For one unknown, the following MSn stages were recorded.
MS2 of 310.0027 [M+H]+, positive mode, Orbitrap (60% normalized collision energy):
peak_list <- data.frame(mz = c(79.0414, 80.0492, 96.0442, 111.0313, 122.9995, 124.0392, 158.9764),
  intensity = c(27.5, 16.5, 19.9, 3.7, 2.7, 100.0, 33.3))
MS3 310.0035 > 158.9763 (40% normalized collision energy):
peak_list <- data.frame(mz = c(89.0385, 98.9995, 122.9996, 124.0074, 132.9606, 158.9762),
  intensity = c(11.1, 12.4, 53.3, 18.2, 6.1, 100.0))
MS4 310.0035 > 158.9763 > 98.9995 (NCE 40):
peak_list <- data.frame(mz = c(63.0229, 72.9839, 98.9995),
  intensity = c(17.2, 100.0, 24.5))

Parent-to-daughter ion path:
C14H10Cl2NO3+ -(C7H5NO3)-> C7H5Cl2+ -(C2HCl)-> C5H4Cl+
What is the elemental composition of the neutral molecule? C14H9Cl2NO3
Report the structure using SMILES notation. O=C(COC(=O)c1ccncc1)c1ccc(Cl)c(Cl)c1
Structure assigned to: 2-(3,4-dichlorophenyl)-2-oxoethyl isonicotinate
